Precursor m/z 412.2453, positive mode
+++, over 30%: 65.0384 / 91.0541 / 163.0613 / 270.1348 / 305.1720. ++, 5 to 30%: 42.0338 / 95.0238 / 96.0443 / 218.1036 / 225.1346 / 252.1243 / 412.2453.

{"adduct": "[M+H]+", "candidate_formulas": "C21H29N7O2 (-0.6 ppm), C20H39ClFNO2S (+1.5 ppm), C26H34FNS (-3.8 ppm), C14H34FN9S2 (+4.3 ppm); 30 CHNOPSFCl formulas within 5 ppm", "formula": "C21H29N7O2", "fragments": "305.1720 C14H21N6O2+, 270.1348 C14H16N5O+, 252.1243 C14H14N5+, 218.1036 C10H12N5O+, 163.0613 C7H7N4O+, 96.0443 C5H6NO+, 91.0541 C7H7+, 65.0384 C5H5+", "name": "4-AMINO-N-BENZYL-2-(4-{[(PROPAN-2-YL)CARBAMOYL]METHYL}PIPERAZIN-1-YL)PYRIMIDINE-5-CARBOXAMIDE", "smiles": "CC(C)NC(=O)CN1CCN(c2ncc(C(=O)NCc3ccccc3)c(N)n2)CC1", "instrument": "Orbitrap ID-X, MSn scans merged into one pseudo-MS2", "collision_energy": "merged NCE 20/30/40/60"}
